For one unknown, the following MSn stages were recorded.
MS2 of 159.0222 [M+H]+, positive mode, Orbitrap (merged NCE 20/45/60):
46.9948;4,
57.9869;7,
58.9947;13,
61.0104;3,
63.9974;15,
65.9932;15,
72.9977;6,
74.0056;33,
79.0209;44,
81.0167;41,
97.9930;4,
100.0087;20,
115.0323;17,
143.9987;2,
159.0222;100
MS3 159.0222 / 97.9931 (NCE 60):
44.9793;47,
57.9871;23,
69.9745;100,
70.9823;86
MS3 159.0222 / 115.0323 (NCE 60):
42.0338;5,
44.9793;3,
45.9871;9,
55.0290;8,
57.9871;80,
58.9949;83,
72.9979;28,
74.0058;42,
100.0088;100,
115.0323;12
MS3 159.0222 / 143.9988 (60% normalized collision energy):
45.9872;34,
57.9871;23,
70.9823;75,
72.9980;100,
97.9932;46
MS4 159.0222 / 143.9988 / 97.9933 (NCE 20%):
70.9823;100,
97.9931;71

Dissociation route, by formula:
C5H7N2O2S+, minus C2H5O2 gives C3H2N2S+
C5H7N2O2S+, minus CO2 gives C4H7N2S+
C5H7N2O2S+, minus CH3 gives C4H4N2O2S+, minus CH2O2 gives C3H2N2S+
Which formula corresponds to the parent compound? C5H6N2O2S
Structure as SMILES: CNc1ncc(C(=O)O)s1
Common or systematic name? 2-(methylamino)-1,3-thiazole-5-carboxylic acid
